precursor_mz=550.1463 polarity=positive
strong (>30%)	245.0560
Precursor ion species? [M+NH4]+. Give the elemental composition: C27H20N2O10. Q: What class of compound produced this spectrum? Benzenoids > Benzene and substituted derivatives > Diphenylethers. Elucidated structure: COc1ccc(C(=O)OC2C=COC=C3C=C4C(=O)N(C)C(=O)C(=O)N4C32)cc1Oc1cc(C=O)ccc1O. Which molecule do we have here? Dethiosecoemestrin. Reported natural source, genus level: Aspergillus. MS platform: Orbitrap ID-X. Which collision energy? NCE 20%.
